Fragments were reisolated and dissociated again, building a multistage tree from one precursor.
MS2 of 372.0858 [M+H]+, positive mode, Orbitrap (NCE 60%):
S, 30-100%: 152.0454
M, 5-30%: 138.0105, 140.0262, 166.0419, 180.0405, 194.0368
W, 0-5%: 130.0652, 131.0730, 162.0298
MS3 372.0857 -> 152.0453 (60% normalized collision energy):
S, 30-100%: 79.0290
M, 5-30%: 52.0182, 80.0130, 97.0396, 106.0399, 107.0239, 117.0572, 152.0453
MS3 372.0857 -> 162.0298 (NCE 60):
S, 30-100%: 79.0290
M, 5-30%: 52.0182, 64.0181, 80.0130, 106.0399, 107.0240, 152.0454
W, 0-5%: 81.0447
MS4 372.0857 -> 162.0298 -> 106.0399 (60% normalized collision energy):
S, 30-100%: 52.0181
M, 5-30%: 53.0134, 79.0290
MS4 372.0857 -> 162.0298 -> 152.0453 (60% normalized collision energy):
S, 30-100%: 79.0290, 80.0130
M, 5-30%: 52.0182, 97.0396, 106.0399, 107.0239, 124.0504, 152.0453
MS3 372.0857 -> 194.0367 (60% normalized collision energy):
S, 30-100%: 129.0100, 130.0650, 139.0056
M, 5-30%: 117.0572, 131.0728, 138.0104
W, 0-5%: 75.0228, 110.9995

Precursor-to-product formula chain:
C17H15ClN5O3+ -(C10H11ClN2O)-> C7H4N3O2+ -(C2O2)-> C5H4N3+
C17H15ClN5O3+ -(C7H6N4O2)-> C10H9ClNO+
What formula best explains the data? C17H14ClN5O3
Top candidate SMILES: O=C(NC1CCN(c2cccc(Cl)c2)C1=O)c1ccc2[nH]c(=O)[nH]c2n1
